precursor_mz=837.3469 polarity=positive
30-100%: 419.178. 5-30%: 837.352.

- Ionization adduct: [2M+H]+
- What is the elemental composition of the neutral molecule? C22H24F2N2O4
- Can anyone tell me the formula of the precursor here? C44H49F4N4O8+
- Which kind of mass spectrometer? Bruker timsTOF Pro 2
- Energy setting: 20 eV
- CCS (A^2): 279.0
